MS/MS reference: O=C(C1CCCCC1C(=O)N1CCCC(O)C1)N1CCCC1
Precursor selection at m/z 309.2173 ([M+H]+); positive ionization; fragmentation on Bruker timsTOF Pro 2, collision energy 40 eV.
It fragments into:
dominant, 30-100%:
98.060, 208.134, 238.144
intermediate, 5-30%:
84.081, 128.071, 180.139, 210.150
minor, 0-5%:
81.070, 102.092
Ion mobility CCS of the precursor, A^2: 173.7
